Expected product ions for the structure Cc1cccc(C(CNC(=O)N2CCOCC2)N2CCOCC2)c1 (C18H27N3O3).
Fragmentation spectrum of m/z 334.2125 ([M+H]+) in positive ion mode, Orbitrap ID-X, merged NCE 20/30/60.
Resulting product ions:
(42.034, 6.4) [C2H4N+]
(70.028, 56.8) [C3H4NO+]
(71.049, 2.5) [C4H7O+]
(88.075, 7.8) [C4H10NO+]
(110.096, 2.2)
(114.055, 62.5) [C5H8NO2+]
(247.144, 100.0) [C14H19N2O2+]
(334.212, 15.9) [C18H28N3O3+]
